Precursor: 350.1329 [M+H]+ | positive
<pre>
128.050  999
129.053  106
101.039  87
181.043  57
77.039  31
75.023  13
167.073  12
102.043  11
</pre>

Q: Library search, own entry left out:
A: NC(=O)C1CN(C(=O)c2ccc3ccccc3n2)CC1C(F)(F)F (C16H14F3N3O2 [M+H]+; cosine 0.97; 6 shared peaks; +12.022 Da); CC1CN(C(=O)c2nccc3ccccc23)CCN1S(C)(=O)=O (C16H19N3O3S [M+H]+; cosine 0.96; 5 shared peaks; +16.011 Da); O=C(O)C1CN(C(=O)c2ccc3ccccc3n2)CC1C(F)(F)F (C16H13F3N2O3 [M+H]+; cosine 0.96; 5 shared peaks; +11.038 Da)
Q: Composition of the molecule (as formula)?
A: C20H19N3OS
Q: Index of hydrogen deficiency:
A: 13
Q: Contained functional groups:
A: amide; benzene ring; pyridine; thiazole
Q: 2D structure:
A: s1c(N(CC=C)C(=O)c2ccc3ccccc3n2)nc2c1CCCC2
Q: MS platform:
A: Bruker timsTOF Pro 2
Q: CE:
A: 60 eV
Q: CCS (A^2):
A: 183.2
